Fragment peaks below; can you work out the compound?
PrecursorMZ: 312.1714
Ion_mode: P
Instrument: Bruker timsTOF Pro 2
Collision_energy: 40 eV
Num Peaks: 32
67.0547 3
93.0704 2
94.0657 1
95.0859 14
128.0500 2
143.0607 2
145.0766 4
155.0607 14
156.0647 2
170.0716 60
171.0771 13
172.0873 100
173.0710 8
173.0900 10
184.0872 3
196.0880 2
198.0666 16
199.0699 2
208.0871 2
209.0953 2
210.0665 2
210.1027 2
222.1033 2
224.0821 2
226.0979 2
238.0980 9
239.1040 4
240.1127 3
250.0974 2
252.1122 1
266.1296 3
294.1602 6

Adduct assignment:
[M+H]+
What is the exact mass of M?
311.1634
What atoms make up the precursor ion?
C18H22N3O2+
Note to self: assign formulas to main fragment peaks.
198.0666 C11H8N3O+, 172.0873 C10H10N3+, 170.0716 C10H8N3+
Identify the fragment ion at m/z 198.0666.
C11H8N3O+
Seeing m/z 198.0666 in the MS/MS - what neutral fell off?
C7H14O
Formula:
C18H21N3O2
Rings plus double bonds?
10
What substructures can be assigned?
amide, benzene ring, pyrimidine
Putative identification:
2-ethyl-N-[4-(pyrimidin-2-yl)phenyl]oxane-4-carboxamide
Tentative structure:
CCC1CC(C(=O)Nc2ccc(-c3ncccn3)cc2)CCO1
